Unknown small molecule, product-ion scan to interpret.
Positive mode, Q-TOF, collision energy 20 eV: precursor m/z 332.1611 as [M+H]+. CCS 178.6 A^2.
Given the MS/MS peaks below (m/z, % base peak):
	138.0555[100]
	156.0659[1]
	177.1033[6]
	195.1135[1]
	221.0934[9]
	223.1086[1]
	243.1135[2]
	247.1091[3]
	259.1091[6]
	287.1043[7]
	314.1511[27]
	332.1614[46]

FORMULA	C17H21N3O4
SMILES	CCNC(=O)COc1cccc(NC(=O)c2ncoc2C(C)C)c1
